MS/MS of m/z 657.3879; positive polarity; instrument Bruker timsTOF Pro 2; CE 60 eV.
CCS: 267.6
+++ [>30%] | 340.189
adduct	[2M+Na]+
formula	C19H27NO3
precursor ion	C38H54N2NaO6+
fragments	340.189 C19H27NNaO3+
rdbe	7
